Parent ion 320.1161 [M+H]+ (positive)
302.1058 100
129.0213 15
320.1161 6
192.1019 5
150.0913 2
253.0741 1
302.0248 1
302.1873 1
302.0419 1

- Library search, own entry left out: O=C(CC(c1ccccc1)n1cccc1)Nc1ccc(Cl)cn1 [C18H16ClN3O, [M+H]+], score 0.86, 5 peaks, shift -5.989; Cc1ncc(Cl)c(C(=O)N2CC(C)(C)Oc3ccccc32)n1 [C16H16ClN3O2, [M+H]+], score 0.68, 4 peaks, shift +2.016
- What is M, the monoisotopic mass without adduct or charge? 319.1088
- Which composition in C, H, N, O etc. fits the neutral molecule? C16H18ClN3O2
- RDBE: 9
- SMILES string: O=C(CC1(n2cccc2)CCOCC1)Nc1ccc(Cl)cn1
- MS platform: Orbitrap ID-X
- Energy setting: NCE 15
